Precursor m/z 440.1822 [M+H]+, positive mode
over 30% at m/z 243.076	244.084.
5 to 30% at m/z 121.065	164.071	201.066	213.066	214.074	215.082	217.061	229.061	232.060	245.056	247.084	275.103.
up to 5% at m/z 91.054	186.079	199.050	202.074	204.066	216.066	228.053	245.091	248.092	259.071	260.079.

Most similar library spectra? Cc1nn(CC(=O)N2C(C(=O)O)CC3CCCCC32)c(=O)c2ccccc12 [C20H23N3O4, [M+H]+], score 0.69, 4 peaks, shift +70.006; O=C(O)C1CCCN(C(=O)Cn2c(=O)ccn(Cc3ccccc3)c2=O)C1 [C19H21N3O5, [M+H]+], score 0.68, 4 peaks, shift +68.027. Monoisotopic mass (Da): 439.1743. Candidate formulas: C16H30F5N3OS2 (-0.3 ppm), C17H31Cl2N5O4 (-0.9 ppm), C23H25N3O6 (+1.3 ppm); 92 CHNOPSFCl formulas within 5 ppm. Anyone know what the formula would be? C23H25N3O6. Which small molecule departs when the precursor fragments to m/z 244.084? C10H14NO3. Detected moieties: amide, methoxy, benzene ring. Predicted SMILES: COc1cccc(CNC(=O)Cn2nc(-c3cc(OC)c(OC)c(OC)c3)ccc2=O)c1. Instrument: Orbitrap ID-X. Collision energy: NCE 60%.
